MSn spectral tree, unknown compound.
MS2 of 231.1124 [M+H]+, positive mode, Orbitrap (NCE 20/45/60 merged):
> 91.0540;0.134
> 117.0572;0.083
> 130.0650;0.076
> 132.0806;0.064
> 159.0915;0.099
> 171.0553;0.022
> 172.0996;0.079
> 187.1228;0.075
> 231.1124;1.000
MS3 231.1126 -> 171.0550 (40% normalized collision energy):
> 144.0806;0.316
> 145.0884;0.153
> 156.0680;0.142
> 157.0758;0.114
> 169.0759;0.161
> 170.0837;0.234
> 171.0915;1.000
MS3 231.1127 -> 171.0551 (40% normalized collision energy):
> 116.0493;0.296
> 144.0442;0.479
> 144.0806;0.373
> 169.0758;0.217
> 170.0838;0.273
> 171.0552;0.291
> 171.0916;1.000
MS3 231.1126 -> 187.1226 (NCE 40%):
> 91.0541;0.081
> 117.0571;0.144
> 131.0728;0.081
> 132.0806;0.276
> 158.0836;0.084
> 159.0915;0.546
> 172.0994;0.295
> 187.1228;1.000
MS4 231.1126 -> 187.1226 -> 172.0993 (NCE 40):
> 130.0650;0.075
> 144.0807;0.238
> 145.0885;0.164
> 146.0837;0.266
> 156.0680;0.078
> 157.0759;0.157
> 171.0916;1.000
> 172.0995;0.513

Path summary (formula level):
C13H15N2O2+ -(C3H8O)-> C10H7N2O+
C13H15N2O2+ -(C3H8O)-> C10H7N2O+
C13H15N2O2+ -(CO2)-> C12H15N2+ -(CH3)-> C11H12N2+
formula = C13H14N2O2
smiles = C(=O)(O)c1cnn(-c2ccc(C)cc2)c1CC
name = 5-ethyl-1-(4-methylphenyl)-1H-pyrazole-4-carboxylic acid
